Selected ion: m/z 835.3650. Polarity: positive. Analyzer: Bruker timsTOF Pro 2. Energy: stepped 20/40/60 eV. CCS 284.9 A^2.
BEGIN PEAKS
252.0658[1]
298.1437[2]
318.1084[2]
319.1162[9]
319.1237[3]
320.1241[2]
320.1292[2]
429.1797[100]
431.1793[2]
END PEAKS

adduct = [2M+Na]+
formula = C24H26N2O4
fragments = 429.1797 C24H26N2NaO4+
smiles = Cc1noc(C)c1COc1ccccc1C(=O)N1CCC(c2ccc(O)cc2)CC1
